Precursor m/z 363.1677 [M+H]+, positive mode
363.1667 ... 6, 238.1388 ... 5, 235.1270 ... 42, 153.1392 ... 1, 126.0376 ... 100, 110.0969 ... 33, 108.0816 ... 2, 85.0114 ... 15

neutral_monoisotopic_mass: 362.1599
Deduce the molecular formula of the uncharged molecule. C18H26N4S2
Candidate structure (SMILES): Cc1nc(C)c(CN2CCC3(CC2)CC3N(C)Cc2nccs2)s1
Instrument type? Bruker timsTOF Pro 2
Collision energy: 20/40/60 eV combined
Collision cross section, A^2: 186.4
